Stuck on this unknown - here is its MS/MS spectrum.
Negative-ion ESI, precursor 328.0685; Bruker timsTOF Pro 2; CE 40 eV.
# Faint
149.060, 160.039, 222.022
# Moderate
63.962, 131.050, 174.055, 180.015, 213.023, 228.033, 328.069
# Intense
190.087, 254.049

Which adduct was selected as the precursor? [M-H]-
Identify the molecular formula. C14H19NO4S2
What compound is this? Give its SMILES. COC(=O)c1cccc(S(=O)(=O)NC2CCSCC2)c1C
